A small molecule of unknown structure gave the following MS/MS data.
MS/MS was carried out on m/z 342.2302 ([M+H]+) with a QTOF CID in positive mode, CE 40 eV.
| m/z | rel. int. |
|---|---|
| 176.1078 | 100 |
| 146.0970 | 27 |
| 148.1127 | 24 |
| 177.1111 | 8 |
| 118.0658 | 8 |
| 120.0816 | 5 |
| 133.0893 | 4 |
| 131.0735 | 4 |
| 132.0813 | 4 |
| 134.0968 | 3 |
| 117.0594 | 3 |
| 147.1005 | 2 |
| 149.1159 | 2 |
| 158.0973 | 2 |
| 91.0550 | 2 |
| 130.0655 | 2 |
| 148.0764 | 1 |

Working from [M+H]+: M = 342.2302 - 1.0073 = 341.2229 Da.
17 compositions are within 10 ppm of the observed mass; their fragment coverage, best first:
C16H28FN5O2 +0.6 ppm, 92%
C17H32N3O2P -0.9 ppm, 92%
C19H27N5O +4.0 ppm, 92%
Result: C19H27N5O (+4.0 ppm, RDBE 9). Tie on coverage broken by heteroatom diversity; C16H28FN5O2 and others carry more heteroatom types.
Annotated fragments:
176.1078 C11H14NO+, loss of C8H14N4
148.1127 C10H14N+, loss of C9H14N4O
146.0970 C10H12N+, loss of C9H16N4O
133.0893 C9H11N+, loss of C10H17N4O
132.0813 C9H10N+, loss of C10H18N4O
131.0735 C9H9N+, loss of C10H19N4O
120.0816 C8H10N+, loss of C11H18N4O
118.0658 C8H8N+, loss of C11H20N4O
These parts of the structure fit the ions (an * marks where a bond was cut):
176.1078 *Cc1ccccc1N1CCOCC1
Note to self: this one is CCc1nc2n(n1)CC(NCc1ccccc1N1CCOCC1)CC2, C19H27N5O.
